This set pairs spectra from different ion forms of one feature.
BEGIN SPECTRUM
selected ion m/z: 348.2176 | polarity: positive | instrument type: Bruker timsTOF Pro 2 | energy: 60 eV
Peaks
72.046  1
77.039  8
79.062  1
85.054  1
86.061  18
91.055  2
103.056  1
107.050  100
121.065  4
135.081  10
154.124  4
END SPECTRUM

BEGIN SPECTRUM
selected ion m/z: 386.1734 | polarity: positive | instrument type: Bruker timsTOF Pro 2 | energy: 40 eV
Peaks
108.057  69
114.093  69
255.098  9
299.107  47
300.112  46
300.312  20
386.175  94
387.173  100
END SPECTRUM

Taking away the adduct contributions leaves 347.2103 from 348.2176 as [M+H]+; 347.2102 from 386.1734 as [M+K]+.
Formula	C20H29NO4
Fragments	from the [M+H]+ precursor, 135.081 C9H11O+; 121.065 C8H9O+; 107.050 C7H7O+; 86.061 C4H8NO+; 77.039 C6H5+
Smiles	CCOc1ccc(CCC(=O)N2CCOCC2C2CCCC2O)cc1
Name	3-(4-ethoxyphenyl)-1-[3-(2-hydroxycyclopentyl)morpholin-4-yl]propan-1-one
